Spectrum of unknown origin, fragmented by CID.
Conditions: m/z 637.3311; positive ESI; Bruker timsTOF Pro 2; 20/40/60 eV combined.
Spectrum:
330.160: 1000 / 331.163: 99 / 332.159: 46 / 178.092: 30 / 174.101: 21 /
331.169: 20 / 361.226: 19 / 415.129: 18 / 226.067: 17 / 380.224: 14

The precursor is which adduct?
[2M+Na]+
Neutral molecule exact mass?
307.1718
Determine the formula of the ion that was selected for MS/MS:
C32H50N6NaO2S2+
Write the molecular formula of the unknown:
C16H25N3OS
DBE:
6
Which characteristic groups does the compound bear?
amide; primary amine; piperidine; thiazole
Best-matching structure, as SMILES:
CCC(N)C(=O)N1CCCC(c2nc3c(s2)CCCC3)C1
